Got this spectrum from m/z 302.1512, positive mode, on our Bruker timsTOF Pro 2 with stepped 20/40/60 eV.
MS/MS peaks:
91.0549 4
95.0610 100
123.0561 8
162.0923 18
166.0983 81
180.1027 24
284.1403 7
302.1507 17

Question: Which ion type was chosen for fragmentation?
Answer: [M+H]+
Question: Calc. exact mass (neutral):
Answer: 301.1426
Question: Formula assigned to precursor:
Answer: C16H20N3O3+
Question: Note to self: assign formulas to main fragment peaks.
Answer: 180.1027 C10H14NO2+, 166.0983 C8H12N3O+, 95.0610 C5H7N2+
Question: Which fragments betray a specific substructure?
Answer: 91.0549 = benzyl/tropylium
Question: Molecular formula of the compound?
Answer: C16H19N3O3
Question: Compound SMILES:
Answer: Cn1cc(CC(=O)N2CCOc3ccccc3C2CO)cn1
Question: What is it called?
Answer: 1-[5-(hydroxymethyl)-2,3,4,5-tetrahydro-1,4-benzoxazepin-4-yl]-2-(1-methyl-1H-pyrazol-4-yl)ethan-1-one
